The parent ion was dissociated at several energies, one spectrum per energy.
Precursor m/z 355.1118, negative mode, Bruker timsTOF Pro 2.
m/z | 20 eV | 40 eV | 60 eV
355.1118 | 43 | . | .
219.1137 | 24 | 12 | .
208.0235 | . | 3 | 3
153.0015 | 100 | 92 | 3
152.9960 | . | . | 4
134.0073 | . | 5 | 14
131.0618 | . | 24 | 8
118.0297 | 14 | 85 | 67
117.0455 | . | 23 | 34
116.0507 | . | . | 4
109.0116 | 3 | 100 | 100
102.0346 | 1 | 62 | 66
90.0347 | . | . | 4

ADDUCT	[M-H]-
FRAGMENTS	134.0073 C7H4NS-, 118.0297 C7H4NO-, 109.0116 C6H5S-, 102.0346 C7H4N-
FORMULA	C19H20N2O3S
SMILES	COCC(C)(O)CNC(=O)c1ccccc1Sc1ccccc1C#N
